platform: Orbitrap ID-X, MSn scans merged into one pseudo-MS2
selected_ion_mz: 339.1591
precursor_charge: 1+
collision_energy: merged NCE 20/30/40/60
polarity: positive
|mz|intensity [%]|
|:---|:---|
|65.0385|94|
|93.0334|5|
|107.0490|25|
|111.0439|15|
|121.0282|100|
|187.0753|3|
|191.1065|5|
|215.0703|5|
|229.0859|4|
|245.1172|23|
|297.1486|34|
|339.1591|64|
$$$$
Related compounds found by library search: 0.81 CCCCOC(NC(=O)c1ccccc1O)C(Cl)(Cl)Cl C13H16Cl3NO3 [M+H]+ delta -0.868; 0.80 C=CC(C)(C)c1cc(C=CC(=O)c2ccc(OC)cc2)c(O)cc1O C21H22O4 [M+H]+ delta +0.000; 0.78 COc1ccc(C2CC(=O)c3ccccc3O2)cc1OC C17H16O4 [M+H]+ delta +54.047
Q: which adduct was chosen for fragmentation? [M+H]+
Which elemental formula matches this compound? C21H22O4
Compound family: Linear 1,3-diarylpropanoids
What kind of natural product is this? Shikimates and Phenylpropanoids / Flavonoids / Chalcones
Substructure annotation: ketone, phenol, methoxy, benzene ring
Structural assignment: C=C(C)C(C)c1cc(C=CC(=O)c2ccc(O)cc2)c(OC)cc1O
Which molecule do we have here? Licochalcone E
Family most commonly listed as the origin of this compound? Fabaceae
